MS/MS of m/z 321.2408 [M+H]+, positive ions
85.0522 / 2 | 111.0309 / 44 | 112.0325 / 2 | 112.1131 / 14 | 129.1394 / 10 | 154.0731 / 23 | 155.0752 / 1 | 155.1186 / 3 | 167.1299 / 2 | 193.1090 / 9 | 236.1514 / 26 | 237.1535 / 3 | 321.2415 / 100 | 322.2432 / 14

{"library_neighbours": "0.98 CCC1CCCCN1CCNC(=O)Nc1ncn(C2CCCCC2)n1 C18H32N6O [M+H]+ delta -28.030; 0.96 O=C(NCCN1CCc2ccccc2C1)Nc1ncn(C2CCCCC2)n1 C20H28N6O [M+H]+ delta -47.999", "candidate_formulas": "C13H29FN6O2 (-0.2 ppm), C16H28N6O (+3.3 ppm), C16H36N2S2 (+4.8 ppm), C13H32N6OS (-7.2 ppm); 13 CHNOPSFCl formulas within 10 ppm", "formula": "C16H28N6O", "fragments": "236.1514 C11H18N5O+; 193.1090 C9H13N4O+; 155.1186 C8H15N2O+; 154.0731 C5H8N5O+; 129.1394 C7H17N2+; 112.1131 C7H14N+; 111.0309 C3H3N4O+", "neutral_losses": "C5H11N (piperidine) to 236.1514", "smiles": "O=C(NCCN1CCCCC1)Nc1ncn(C2CCCCC2)n1", "instrument": "Bruker timsTOF Pro 2", "collision_energy": "20/40/60 eV combined"}
